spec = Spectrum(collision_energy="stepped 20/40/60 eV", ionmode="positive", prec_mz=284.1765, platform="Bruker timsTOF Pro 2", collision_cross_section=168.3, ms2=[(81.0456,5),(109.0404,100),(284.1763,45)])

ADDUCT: [M+H]+
NEUTRAL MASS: 283.1685
FORMULA: C17H21N3O
FRAGMENTS: 109.0404 C5H5N2O+, 81.0456 C4H5N2+
SMILES: CCC1(CC)CN(C(=O)c2cn(C)cn2)c2ccccc21
